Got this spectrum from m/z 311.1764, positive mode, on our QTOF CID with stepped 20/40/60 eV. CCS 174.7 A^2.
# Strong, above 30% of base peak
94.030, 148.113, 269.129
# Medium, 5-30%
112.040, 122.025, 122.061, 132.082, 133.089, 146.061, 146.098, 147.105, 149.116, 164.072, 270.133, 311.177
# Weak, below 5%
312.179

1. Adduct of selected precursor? [M+H]+
2. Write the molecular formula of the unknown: C19H22N2O2
3. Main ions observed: 269.129 C16H17N2O2+, 148.113 C10H14N+, 133.089 C9H11N+, 122.025 C6H4NO2+, 94.030 C5H4NO+
4. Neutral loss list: C3H6 (propene) to 269.129
5. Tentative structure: Cc1cc2c(cc1C)N(C(=O)c1ncccc1OC(C)C)CC2
